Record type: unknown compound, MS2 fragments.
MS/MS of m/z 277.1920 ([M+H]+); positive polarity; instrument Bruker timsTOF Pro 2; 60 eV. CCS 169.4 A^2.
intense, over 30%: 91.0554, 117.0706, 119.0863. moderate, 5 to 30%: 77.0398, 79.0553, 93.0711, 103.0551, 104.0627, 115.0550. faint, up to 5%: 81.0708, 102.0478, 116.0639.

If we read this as [M+H]+, the neutral should be 277.1920 - 1.0073 = 276.1847 Da.
We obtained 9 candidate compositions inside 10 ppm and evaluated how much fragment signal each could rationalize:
C13H25FN2O3 -0.7 ppm, 2%
C9H24N8S +0.9 ppm, 1%
C16H24N2O2 +3.4 ppm, 51%
C9H21FN8O +9.0 ppm, 9%
C11H22F2N6 -9.7 ppm, 8%
C16H24N2O2 explains the most fragment signal, so it is taken as the formula (+3.4 ppm, 6 rings plus double bonds).
MS2 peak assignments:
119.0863 C9H11+, loss of C7H14N2O2
117.0706 C9H9+, loss of C7H16N2O2
115.0550 C9H7+, loss of C7H18N2O2
104.0627 C8H8+, loss of C8H17N2O2
103.0551 C8H7+, loss of C8H18N2O2
91.0554 C7H7+, loss of C9H18N2O2; benzyl/tropylium
77.0398 C6H5+, loss of C10H20N2O2; phenyl
Compound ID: 3-[(2-ethylphenyl)methyl]-1-(4-hydroxycyclohexyl)urea; molecular formula C16H24N2O2; SMILES CCc1ccccc1CNC(=O)NC1CCC(O)CC1
